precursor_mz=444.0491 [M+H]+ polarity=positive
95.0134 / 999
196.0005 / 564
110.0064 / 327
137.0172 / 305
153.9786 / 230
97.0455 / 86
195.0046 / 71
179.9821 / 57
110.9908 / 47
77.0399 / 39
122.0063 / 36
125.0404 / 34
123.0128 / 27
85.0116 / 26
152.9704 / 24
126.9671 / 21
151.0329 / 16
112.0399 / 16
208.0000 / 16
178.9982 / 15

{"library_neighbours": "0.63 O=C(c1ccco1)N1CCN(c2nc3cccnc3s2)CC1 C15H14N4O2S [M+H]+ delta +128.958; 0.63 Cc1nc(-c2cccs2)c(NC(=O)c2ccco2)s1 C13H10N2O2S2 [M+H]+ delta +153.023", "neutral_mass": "443.0410", "formula": "C20H14FN3O4S2", "rdbe": "15", "groups": "amide, benzene ring, furan, thiophene, thiazole, aryl fluoride", "smiles": "O=C(COc1ccccc1F)Nc1nc(-c2cccs2)c(NC(=O)c2ccco2)s1", "instrument": "Bruker timsTOF Pro 2", "collision_energy": "60 eV", "ccs": "203.4"}
